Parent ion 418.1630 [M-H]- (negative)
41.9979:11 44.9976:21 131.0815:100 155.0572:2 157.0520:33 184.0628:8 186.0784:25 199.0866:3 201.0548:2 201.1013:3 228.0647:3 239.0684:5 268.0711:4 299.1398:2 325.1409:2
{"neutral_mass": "419.1693", "formula": "C20H25N3O7", "precursor_ion": "C20H24N3O7-", "rdbe": "10", "instrument": "Orbitrap ID-X", "collision_energy": "NCE 60"}
